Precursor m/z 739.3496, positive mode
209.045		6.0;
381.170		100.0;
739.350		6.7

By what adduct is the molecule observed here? [2M+Na]+. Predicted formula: C22H22N4O. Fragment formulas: 381.170 C22H22N4NaO+; 209.045 C9H6N4NaO+. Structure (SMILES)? O=C(c1nnc2ccccc2n1)N1CC2(CCCCC2)C1c1ccccc1. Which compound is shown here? 3-{1-phenyl-2-azaspiro[3.5]nonane-2-carbonyl}-1,2,4-benzotriazine. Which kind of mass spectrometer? Bruker timsTOF Pro 2. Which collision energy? stepped 20/40/60 eV. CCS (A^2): 283.2.
